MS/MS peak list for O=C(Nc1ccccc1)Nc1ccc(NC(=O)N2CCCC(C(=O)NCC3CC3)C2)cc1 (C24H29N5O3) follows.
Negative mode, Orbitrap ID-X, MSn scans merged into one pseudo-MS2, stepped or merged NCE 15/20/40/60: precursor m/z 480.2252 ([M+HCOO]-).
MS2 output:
| Peak m/z | Intensity | assignment |
| :--- | :--- | :--- |
| 41.003 | 2 | C2HO- |
| 58.030 | 6 | C2H4NO- |
| 66.035 | 2 | C4H4N- |
| 92.050 | 3 | C6H6N- |
| 112.077 | 29 | C6H10NO- |
| 133.041 | 10 | C7H5N2O- |
| 181.134 | 100 | C10H17N2O- |
| 252.077 | 2 | C14H10N3O2- |
| 315.182 | 20 | C17H23N4O2- |
| 341.161 | 6 | C18H21N4O3- |
| 434.219 | 22 | C24H28N5O3- |
